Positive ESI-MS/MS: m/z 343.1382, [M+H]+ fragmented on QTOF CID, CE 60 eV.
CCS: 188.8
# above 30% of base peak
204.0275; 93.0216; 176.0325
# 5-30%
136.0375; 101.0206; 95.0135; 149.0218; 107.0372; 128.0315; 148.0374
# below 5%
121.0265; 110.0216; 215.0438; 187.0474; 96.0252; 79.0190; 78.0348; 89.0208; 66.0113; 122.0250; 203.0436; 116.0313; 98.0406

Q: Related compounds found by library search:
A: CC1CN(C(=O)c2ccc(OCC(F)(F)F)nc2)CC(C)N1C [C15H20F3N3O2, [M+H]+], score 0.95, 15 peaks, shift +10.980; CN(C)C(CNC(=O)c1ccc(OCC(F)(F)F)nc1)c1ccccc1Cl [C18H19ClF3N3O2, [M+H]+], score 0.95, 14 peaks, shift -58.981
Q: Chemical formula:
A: C15H17F3N4O2
Q: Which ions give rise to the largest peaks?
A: 204.0275 C8H5F3NO2+; 176.0325 C7H5F3NO+; 101.0206 C2H4F3O+
Q: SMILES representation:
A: FC(F)(F)COc1ccc(C(=O)Nc2cnn(CC(C)C)c2)cn1
